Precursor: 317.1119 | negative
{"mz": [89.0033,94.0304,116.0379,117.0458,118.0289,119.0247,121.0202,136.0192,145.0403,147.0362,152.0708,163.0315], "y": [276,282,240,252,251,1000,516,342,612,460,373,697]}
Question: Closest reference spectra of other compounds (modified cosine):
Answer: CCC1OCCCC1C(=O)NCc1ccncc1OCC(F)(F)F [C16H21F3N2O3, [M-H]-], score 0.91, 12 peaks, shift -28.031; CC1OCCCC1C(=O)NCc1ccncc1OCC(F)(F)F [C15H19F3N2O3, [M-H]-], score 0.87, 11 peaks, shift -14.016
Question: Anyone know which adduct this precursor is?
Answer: [M-H]-
Question: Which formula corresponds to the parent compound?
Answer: C14H17F3N2O3
Question: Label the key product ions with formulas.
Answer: 163.0315 C8H4FN2O-; 145.0403 C8H5N2O-; 119.0247 C6H3N2O-; 117.0458 C7H5N2-; 89.0033 C6HO-
Question: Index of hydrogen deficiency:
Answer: 6
Question: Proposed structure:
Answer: O=C(NCc1ccncc1OCC(F)(F)F)C1CCCOC1
Question: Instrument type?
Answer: Bruker timsTOF Pro 2
Question: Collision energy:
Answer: 60 eV
Question: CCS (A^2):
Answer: 179.8
